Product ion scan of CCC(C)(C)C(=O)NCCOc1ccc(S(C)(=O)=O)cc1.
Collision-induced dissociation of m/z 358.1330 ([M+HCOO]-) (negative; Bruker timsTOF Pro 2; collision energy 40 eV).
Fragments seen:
STRONG | 171.009; 171.013 [C7H7O3S-]
MEDIUM | 155.987; 155.989
